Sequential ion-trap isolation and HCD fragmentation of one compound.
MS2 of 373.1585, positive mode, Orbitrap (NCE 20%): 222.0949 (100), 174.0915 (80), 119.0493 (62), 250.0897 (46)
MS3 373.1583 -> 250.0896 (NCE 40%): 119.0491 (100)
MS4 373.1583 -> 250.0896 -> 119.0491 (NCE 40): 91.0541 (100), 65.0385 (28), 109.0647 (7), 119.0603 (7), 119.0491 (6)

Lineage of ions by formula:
C20H25N2O3S+ -(C7H9NO)-> C13H16NO2S+ -(C5H9NOS)-> C8H7O+
1. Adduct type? [M+H]+
2. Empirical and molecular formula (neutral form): C20H24N2O3S
3. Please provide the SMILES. COc1ccc(NC(=O)C(CCSC)NC(=O)c2ccc(C)cc2)cc1
